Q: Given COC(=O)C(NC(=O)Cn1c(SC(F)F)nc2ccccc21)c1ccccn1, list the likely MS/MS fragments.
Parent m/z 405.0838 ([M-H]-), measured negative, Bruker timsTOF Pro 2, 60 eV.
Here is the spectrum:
82.977 [4%],
117.045 [9%],
148.011 [3%],
149.018 [100%],
161.019 [3%],
163.034 [8%]
Collision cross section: 200.8
